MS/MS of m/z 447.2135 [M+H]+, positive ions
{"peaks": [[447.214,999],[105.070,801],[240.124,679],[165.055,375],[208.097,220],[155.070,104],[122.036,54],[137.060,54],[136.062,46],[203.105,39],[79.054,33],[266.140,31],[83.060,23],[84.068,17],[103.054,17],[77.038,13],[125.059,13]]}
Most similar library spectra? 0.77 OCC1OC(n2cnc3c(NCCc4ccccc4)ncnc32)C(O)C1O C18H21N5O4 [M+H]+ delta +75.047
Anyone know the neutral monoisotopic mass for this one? 446.2066
Formula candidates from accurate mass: C16H30N8O5S (+0.5 ppm), C24H26N6O3 (-0.9 ppm), C19H35ClF3N2O2P (-3.3 ppm); 84 CHNOPSFCl formulas within 5 ppm
Composition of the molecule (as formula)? C24H26N6O3
Annotated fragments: 240.124 C13H14N5+; 208.097 C11H14NO3+; 165.055 C9H9O3+; 122.036 C7H6O2+; 105.070 C8H9+
Which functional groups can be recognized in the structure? amide; methoxy; benzene ring; pyrazole; pyrimidine
Candidate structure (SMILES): COc1cc(OC)cc(C(=O)NCCn2ncc3c(NCCc4ccccc4)ncnc32)c1
Instrument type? Orbitrap ID-X
CE: merged NCE 20/45/60
